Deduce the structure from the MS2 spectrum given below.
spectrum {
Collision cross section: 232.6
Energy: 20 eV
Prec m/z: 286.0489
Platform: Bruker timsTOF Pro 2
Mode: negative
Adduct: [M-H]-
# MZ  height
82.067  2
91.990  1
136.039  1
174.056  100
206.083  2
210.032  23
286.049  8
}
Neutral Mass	287.0561
Precursor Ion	C12H13ClNO5-
Fragments	210.032 C10H9ClNO2-, 174.056 C10H8NO2-
Formula	C12H14ClNO5
Rdbe	6
Groups	carboxylic acid, amide, methoxy, pyrrolidine, furan, aryl chloride
Smiles	COCC1(C(=O)O)CCCN1C(=O)c1ccc(Cl)o1
